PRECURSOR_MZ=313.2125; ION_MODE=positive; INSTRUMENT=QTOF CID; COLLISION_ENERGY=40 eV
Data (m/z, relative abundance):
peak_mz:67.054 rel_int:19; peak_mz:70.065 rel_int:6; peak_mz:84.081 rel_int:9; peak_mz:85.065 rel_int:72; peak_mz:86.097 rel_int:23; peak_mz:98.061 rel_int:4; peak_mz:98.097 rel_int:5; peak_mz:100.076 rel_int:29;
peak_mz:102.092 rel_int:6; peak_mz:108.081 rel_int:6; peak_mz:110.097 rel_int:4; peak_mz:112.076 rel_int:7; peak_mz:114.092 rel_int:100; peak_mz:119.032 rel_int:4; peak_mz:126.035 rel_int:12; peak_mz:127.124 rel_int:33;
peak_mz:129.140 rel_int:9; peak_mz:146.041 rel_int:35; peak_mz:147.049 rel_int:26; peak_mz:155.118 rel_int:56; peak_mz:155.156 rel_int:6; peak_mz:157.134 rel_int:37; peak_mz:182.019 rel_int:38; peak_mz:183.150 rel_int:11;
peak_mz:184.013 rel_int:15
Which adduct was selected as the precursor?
[M+H]+
Chemical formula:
C16H28N2O4
Canonical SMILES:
CC(OCC1CCCO1)C(=O)N1C(C)C(=O)N(C)C(C)C1C
